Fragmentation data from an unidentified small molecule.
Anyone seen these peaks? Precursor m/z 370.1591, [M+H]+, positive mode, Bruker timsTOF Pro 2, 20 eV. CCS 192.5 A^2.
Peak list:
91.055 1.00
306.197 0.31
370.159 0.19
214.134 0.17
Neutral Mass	369.1511
Precursor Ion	C20H24N3O2S+
Fragments	214.134 C13H16N3+; 91.055 C7H7+
Formula	C20H23N3O2S
Rdbe	11
Groups	tertiary amine, nitrile, sulfonamide, benzene ring, piperazine
Smiles	CC1CN(Cc2ccc(C#N)cc2)CCN1S(=O)(=O)Cc1ccccc1
